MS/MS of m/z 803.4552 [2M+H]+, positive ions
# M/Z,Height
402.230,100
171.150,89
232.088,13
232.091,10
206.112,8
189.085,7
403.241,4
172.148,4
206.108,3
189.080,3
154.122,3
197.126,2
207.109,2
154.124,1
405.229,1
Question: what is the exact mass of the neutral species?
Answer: 401.2227
Question: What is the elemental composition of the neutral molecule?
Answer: C21H28FN5O2
Question: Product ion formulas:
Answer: 402.230 C21H29FN5O2+; 232.088 C12H11FN3O+; 206.108 C11H13FN3+; 171.150 C9H19N2O+
Question: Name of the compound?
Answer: 3-[(3-fluorophenyl)(1-methyl-1H-imidazol-2-yl)methyl]-1-[3-(2-oxoazepan-1-yl)propyl]urea
Question: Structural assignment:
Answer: C1CCC(=O)N(CCCNC(=O)NC(c2cccc(F)c2)c2nccn2C)CC1
Question: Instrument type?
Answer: Bruker timsTOF Pro 2
Question: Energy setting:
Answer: 40 eV
Question: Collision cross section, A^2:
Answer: 275.8
